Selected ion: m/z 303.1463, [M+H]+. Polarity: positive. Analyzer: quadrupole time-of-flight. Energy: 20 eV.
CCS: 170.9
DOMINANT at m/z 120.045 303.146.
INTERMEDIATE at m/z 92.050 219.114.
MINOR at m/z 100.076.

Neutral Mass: 302.1379
Precursor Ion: C15H19N4O3+
Fragments: 219.114 C12H15N2O2+; 120.045 C7H6NO+; 92.050 C6H6N+
Formula: C15H18N4O3
Rdbe: 9
Groups: amide; methoxy; pyridine; pyrrolidine
Smiles: COC1CC(c2nc(C)no2)N(C(=O)c2ccc(C)nc2)C1
